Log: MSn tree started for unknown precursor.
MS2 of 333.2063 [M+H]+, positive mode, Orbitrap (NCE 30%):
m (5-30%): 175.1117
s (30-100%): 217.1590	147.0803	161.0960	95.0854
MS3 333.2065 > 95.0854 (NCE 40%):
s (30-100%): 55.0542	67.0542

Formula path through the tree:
C20H29O4+ -(C13H18O4)-> C7H11+
{"formula": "C20H28O4", "class": "Prenol lipids / Sesquiterpenoids", "smiles": "C1(=C(C)C)CC2(C)C(=CC1=O)CCC(OC(=O)C(C)=CCO)C2C"}
